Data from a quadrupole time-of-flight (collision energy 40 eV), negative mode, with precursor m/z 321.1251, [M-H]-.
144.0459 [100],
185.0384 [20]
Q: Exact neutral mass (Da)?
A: 322.1317
Q: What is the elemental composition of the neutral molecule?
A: C19H18N2O3
Q: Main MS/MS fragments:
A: 144.0459 C9H6NO-
Q: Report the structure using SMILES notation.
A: COc1ccc(CNC(=O)c2c[nH]c(=O)c3ccccc23)cc1C
